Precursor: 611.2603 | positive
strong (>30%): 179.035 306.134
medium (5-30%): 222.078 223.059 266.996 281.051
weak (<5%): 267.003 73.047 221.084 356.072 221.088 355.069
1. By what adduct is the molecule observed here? [2M+H]+
2. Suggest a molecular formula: C16H19NO5
3. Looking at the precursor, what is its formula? C32H39N2O10+
4. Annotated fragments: 306.134 C16H20NO5+, 223.059 C11H11O5+, 222.078 C11H12NO4+, 179.035 C9H7O4+
5. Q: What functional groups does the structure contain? carboxylic acid; amide; benzene ring
6. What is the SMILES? O=C(O)COc1ccc(C(=O)N2CCOCC3(CC3)C2)cc1
7. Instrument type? Bruker timsTOF Pro 2
8. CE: 40 eV
9. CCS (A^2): 233.3
